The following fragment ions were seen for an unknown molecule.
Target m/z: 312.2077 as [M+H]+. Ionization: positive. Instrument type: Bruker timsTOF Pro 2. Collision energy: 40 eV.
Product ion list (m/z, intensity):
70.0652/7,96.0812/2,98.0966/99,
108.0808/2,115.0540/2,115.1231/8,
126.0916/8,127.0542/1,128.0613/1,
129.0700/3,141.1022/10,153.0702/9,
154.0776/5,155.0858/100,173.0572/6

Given [M+H]+, one obtains M = 312.2077 - 1.0073 = 311.2004 Da.
Neutral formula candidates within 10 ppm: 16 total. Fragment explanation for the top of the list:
C16H26FN3O2 -1.5 ppm, 53%
C19H25N3O +2.1 ppm, 97%
C9H23F2N9O +3.4 ppm, 94%
C11H29N5O3S +4.2 ppm, 86%
C16H29N3OS -8.7 ppm, 51%
Fragment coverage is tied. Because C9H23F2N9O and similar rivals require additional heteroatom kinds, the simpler C19H25N3O is chosen (+2.1 ppm; RDBE 9).
Proposed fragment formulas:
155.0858 C12H11+, loss of C7H15N3O
154.0776 C12H10+, loss of C7H16N3O
153.0702 C12H9+, loss of C7H17N3O
141.1022 C7H13N2O+, loss of C12H13N
129.0700 C10H9+, loss of C9H17N3O
126.0916 C7H12NO+, loss of C12H14N2
115.1231 C6H15N2+, loss of C13H11NO
98.0966 C6H12N+, loss of C13H14N2O
70.0652 C4H8N+, loss of C15H18N2O
Pieces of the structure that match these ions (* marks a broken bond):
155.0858 *C(C)c1cccc2ccccc12
154.0776 *C(C)c1cccc2ccccc12
153.0702 *C(C)c1cccc2ccccc12
141.1022 *C(=O)NC1CCCN(C)C1
Solution: 3-(1-methylpiperidin-3-yl)-1-[1-(naphthalen-1-yl)ethyl]urea (C19H25N3O), SMILES CC(NC(=O)NC1CCCN(C)C1)c1cccc2ccccc12.
